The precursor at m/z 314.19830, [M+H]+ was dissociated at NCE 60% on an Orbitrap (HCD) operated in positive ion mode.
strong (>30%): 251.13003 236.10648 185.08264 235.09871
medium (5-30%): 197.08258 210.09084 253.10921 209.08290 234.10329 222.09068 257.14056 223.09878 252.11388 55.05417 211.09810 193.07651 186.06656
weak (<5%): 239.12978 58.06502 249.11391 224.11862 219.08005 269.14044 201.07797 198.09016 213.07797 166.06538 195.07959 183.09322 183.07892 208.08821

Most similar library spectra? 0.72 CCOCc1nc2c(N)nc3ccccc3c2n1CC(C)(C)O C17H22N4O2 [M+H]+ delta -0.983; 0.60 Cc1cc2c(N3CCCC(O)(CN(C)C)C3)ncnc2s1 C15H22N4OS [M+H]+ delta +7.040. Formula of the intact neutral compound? C17H23N5O. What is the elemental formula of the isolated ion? C17H24N5O+. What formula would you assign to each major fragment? 257.14056 C14H17N4O+, 253.10921 C14H13N4O+, 251.13003 C15H15N4+, 235.09871 C14H11N4+, 234.10329 C15H12N3+, 209.08290 C12H9N4+, 197.08258 C11H9N4+, 185.08264 C10H9N4+. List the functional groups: alcohol, secondary amine, benzene ring, pyridine, imidazole. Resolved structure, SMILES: CCNCc1nc2c(N)nc3ccccc3c2n1CC(C)(C)O. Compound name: Gardiquimod.
